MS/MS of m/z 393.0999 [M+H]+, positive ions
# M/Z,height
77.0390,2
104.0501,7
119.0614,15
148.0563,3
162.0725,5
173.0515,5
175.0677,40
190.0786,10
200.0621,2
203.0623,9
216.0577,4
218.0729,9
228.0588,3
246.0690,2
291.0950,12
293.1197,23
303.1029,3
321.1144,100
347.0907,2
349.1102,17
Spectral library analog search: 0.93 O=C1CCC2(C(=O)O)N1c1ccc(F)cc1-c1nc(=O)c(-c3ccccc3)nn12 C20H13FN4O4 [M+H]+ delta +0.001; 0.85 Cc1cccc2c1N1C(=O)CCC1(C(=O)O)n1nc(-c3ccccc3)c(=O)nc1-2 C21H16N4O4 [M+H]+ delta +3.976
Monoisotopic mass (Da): 392.0921
Possible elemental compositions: C20H13FN4O4 (+1.4 ppm), C17H26Cl2N2S2 (+3.0 ppm), C10H19F3N6O3S2 (+3.6 ppm), C14H15F3N4O6 (-4.5 ppm); 184 CHNOPSFCl formulas within 10 ppm
Proposed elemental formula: C20H13FN4O4
Key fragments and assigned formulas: 349.1102 C19H14FN4O2+, 321.1144 C18H14FN4O+, 293.1197 C17H14FN4+, 162.0725 C10H9FN+
Are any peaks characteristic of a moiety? 77.0390 = phenyl
Annotated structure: c1cccc(-c2nn3c(nc2=O)-c2ccc(F)cc2N2C(=O)CCC23C(=O)O)c1
Which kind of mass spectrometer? Bruker timsTOF Pro 2
Which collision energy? 40 eV
CCS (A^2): 186.3
